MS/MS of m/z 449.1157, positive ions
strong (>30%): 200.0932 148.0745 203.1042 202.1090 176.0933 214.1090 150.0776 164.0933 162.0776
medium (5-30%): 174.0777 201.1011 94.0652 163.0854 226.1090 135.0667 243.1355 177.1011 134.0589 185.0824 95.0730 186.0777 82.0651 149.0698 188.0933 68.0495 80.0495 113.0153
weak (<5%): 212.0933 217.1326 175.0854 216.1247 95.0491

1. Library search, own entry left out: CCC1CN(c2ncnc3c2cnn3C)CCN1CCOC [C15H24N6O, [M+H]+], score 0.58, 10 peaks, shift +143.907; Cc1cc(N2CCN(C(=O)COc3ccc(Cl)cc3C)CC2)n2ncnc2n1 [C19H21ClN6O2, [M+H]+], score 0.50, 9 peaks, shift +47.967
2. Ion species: [M+H]+
3. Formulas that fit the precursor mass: C19H21ClN6O3S (0.0 ppm), C28H12N6O (+2.6 ppm), C23H18FN4O3P (-3.6 ppm); 170 CHNOPSFCl formulas within 5 ppm
4. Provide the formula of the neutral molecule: C19H21ClN6O3S
5. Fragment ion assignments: 202.1090 C10H12N5+, 200.0932 C10H10N5+, 176.0933 C8H10N5+
6. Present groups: methoxy, sulfonamide, benzene ring, pyrrolidine, imidazole, pyrimidine, aryl chloride
7. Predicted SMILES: COc1ccc(Cl)cc1S(=O)(=O)N1CC2CN(c3ncnc4c3ncn4C)CC2C1
8. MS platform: Orbitrap ID-X
9. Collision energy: NCE 60%
